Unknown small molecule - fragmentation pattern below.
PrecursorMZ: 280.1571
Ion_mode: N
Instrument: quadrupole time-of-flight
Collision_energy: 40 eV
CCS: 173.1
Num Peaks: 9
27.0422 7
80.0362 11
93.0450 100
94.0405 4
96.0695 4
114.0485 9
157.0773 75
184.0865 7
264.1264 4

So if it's [M-H]-, the molecule itself is 280.1571 + 1.0073 = 281.1644 Da.
Tolerance 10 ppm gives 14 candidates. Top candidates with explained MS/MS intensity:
C16H19N5 +1.2 ppm, 92%
C13H20FN5O -2.9 ppm, 89%
C15H24ClN3 -5.3 ppm, 55%
On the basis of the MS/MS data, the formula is C16H19N5 (+1.2 ppm; 10 rings and double bonds).
Fragment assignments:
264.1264 C15H14N5-, loss of CH4
157.0773 C10H9N2-, loss of C6H9N3
96.0695 C5H8N2-, loss of C11H10N3
94.0405 C4H4N3-, loss of C12H14N2
93.0450 C5H5N2-, loss of C11H13N3
Give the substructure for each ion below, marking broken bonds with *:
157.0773 *c1cn(C)nc1-c1ccccc1
96.0695 *C(C)c1c[nH]cn1
94.0405 *NC(*)c1c[nH]cn1
93.0450 *C(C)c1c[nH]cn1
We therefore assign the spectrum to CC(NCc1cn(C)nc1-c1ccccc1)c1c[nH]cn1, a compound of formula C16H19N5.
Isomers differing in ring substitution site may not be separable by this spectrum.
